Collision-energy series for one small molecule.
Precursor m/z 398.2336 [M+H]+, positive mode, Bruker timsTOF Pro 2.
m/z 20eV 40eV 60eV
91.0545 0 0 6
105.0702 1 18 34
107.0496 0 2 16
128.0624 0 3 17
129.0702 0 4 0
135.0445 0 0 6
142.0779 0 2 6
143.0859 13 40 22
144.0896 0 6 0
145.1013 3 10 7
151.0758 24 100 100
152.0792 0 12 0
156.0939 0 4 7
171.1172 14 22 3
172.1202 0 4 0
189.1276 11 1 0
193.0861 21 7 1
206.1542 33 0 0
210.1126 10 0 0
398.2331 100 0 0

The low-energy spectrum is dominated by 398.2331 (C24H32NO4+), the high-energy spectrum by 151.0758 (C9H11O2+).
Fragment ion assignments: 210.1126 C11H16NO3+, 206.1542 C13H20NO+, 193.0861 C11H13O3+, 189.1276 C13H17O+, 171.1172 C13H15+, 151.0758 C9H11O2+, 143.0859 C11H11+, 128.0624 C10H8+
Formula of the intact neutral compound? C24H31NO4
Proposed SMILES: COc1ccc(CCC(=O)NCC2(c3ccc(C)cc3)CCOCC2)cc1OC
